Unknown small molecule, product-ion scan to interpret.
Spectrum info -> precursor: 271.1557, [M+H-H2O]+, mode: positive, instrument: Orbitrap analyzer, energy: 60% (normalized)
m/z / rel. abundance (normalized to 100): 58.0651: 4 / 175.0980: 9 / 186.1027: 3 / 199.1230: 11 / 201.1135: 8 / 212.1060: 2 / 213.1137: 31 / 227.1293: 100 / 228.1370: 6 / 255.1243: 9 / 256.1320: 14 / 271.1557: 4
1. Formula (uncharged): C15H20N4O2
2. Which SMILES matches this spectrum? CNCCN(C)C(=O)c1cn[nH]c1-c1ccc(OC)cc1
